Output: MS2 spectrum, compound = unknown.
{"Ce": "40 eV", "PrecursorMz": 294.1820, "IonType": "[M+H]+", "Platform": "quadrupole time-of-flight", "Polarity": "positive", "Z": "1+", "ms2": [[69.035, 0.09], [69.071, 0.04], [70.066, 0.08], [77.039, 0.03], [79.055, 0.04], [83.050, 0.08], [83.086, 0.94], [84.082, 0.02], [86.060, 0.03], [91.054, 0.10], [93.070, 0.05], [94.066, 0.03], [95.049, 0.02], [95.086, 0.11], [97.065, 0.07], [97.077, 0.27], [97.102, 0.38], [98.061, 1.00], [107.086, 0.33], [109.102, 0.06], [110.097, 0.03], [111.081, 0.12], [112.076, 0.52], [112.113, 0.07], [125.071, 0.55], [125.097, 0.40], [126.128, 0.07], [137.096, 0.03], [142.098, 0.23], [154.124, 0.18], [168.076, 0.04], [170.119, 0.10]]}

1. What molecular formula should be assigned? C15H23N3O3
2. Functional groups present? imide
3. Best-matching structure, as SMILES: CC(C)CC1(C)CC(=O)N(Cc2noc(C(C)C)n2)C1=O
